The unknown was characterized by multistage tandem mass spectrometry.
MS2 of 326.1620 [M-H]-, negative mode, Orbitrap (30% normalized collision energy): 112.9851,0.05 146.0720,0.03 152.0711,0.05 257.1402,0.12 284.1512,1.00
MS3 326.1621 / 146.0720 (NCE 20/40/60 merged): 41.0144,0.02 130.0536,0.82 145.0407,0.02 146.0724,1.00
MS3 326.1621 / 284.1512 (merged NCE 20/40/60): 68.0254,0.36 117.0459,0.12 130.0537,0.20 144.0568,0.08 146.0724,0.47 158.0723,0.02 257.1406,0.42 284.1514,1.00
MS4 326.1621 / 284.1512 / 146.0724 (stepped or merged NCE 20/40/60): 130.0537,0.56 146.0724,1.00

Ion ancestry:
C17H20N5O2-, minus C9H12N2O2 gives C8H8N3-
C17H20N5O2-, minus C2H2O gives C15H18N5O-, minus C7H10N2O gives C8H8N3-
- Which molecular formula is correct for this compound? C17H21N5O2
- Compound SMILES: CC(=O)N1CCCCC1C(=O)NCc1cccc(-n2cncn2)c1
